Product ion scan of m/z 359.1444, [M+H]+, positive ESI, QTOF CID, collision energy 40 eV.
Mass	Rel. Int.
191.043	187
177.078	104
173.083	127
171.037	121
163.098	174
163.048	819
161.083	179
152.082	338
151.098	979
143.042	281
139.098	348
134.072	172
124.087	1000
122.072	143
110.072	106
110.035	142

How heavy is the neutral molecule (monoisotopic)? 358.1365
Formulas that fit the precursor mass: C9H20F6N6S (-0.9 ppm), C14H17F3N6O2 (+1.7 ppm), C17H16F2N6O (+4.9 ppm), C12H25F2N4O2PS (-9.1 ppm); 92 CHNOPSFCl formulas within 10 ppm
Give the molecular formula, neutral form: C14H17F3N6O2
Which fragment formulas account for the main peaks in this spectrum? 191.043 C7H6F3N2O+, 163.048 C6H6F3N2+, 161.083 C8H9N4+, 152.082 C7H10N3O+, 151.098 C7H11N4+, 143.042 C6H5F2N2+, 139.098 C6H11N4+, 124.087 C6H10N3+
Can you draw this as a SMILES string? Cc1n[nH]c(C2OCCC2NC(=O)Cn2nc(C(F)(F)F)cc2C)n1
